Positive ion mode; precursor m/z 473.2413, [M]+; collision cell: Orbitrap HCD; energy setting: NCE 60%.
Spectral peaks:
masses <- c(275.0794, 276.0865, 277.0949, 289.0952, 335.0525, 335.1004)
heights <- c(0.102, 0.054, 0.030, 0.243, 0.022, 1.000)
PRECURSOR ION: C27H32F3N2O2+
FRAGMENTS: 335.1004 C17H14F3N2O2+, 289.0952 C16H12F3N2+, 276.0865 C15H11F3N2+, 275.0794 C15H10F3N2+
FORMULA: C27H32F3N2O2+
GROUPS: ester, benzene ring, imidazole, trifluoromethyl
SMILES: CC1CCC(C(C)C)C(OC(=O)Cn2c(-c3cccc(C(F)(F)F)c3)[n+](C)c3ccccc32)C1
